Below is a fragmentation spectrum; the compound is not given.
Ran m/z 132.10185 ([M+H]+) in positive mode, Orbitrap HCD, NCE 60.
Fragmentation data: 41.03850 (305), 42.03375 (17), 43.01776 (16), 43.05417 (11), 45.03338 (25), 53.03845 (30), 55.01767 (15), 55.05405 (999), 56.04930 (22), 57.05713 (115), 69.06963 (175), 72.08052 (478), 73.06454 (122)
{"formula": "C6H13NO2", "class": "Organic acids and derivatives > Carboxylic acids and derivatives > Amino acids, peptides, and analogues", "groups": "carboxylic acid; primary amine", "smiles": "O=C(O)CC(N)C(C)C"}
